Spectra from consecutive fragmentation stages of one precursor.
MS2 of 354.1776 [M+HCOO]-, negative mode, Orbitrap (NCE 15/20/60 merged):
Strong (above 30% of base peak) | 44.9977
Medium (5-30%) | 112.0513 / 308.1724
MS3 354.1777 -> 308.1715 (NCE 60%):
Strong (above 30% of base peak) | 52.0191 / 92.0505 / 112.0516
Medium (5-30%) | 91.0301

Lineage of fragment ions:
C15H24N5O5- -(CH2O2)-> C14H22N5O3-
{"formula": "C14H23N5O3", "smiles": "COCc1cn(C2CCN(C(=O)NC3CCOCC3)C2)nn1"}
